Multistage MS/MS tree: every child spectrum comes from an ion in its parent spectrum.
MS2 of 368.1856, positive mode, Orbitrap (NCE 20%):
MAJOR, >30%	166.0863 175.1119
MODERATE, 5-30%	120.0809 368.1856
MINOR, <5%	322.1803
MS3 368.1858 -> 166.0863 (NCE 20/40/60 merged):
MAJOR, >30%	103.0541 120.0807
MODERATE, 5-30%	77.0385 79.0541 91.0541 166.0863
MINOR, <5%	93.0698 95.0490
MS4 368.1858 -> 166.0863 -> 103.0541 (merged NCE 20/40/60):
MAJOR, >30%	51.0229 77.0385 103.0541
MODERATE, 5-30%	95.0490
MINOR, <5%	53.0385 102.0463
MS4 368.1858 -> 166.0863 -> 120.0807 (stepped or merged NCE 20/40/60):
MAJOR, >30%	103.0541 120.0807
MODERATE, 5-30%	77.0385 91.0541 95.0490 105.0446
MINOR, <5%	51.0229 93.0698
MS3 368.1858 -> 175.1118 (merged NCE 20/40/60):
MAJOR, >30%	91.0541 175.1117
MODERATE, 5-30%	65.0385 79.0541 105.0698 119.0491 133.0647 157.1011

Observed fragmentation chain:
C22H26NO4+ -(C13H14O2)-> C9H12NO2+ -(CH5NO2)-> C8H7+
C22H26NO4+ -(C13H14O2)-> C9H12NO2+ -(CH2O2)-> C8H10N+
C22H26NO4+ -(C10H11NO3)-> C12H15O+
ADDUCT	[M+H]+
FORMULA	C22H25NO4
SMILES	CC1(C)CCc2cc(CC(=O)NC(Cc3ccccc3)C(=O)O)ccc2O1
